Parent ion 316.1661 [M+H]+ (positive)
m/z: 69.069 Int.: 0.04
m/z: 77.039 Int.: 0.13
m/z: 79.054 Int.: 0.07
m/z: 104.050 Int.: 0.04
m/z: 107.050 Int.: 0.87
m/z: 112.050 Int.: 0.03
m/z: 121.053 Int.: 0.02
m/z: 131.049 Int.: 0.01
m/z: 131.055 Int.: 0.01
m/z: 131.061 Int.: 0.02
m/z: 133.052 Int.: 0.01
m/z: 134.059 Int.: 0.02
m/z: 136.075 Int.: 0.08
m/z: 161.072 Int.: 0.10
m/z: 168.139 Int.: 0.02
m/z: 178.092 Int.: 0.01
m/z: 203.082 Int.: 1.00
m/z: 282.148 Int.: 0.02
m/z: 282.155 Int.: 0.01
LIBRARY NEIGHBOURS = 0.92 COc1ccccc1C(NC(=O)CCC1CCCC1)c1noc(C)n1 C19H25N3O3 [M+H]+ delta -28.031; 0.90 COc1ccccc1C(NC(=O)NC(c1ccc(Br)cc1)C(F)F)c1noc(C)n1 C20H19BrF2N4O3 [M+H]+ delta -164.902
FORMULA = C17H21N3O3
FRAGMENTS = 203.082 C11H11N2O2+; 161.072 C9H9N2O+; 136.075 C8H10NO+; 107.050 C7H7O+; 77.039 C6H5+
RDBE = 9
SMILES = C1CCC(C(=O)NC(c2noc(C)n2)c2ccccc2OC)C1
NAME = N-[(2-methoxyphenyl)(5-methyl-1,2,4-oxadiazol-3-yl)methyl]cyclopentanecarboxamide
INSTRUMENT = Bruker timsTOF Pro 2
COLLISION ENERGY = stepped 20/40/60 eV
CCS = 174.3
